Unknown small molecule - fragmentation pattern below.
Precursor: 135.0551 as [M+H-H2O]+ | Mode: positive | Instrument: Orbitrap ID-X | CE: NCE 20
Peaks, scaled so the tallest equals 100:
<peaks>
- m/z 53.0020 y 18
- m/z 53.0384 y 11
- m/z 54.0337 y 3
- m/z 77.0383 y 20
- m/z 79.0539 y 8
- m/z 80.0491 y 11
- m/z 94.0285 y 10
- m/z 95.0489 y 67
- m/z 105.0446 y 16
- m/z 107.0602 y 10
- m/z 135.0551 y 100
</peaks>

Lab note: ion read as [M+H-H2O]+, so M = 135.0551 + 17.0033 = 152.0584 Da.
Result: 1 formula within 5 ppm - C7H8N2O2, -1.2 ppm, RDBE 5.
Interpreting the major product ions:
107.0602 C6H7N2+, loss of carbon monoxide (CO)
105.0446 C6H5N2+, loss of formaldehyde (CH2O)
Cleavage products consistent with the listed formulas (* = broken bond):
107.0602 *c1cc(C2CC2)[nH]n1
105.0446 *c1cc(C2CC2)[nH]n1
Compound: 3-cyclopropyl-1H-pyrazole-5-carboxylic acid. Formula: C7H8N2O2. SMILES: O=C(O)c1cc(C2CC2)[nH]n1.
